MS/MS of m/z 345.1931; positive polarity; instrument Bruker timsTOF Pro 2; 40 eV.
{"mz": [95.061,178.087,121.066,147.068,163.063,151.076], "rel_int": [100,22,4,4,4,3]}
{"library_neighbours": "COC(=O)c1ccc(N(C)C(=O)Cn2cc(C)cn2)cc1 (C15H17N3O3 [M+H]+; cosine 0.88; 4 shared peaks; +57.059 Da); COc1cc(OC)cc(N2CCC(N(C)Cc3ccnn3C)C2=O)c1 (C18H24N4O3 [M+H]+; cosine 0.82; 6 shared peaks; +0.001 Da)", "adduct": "[M+H]+", "candidate_formulas": "C11H30ClN6O2P (+0.5 ppm), C17H32Cl2F2 (+2.6 ppm), C18H24N4O3 (+2.9 ppm), C14H30ClFN2O4 (-5.8 ppm), C15H26ClFN6 (-9.7 ppm); 42 CHNOPSFCl formulas within 10 ppm", "formula": "C18H24N4O3", "groups": "lactam; methoxy; tertiary amine; benzene ring; pyrazole", "smiles": "COc1cc(OC)cc(N2CCC(N(C)Cc3cnn(C)c3)C2=O)c1"}
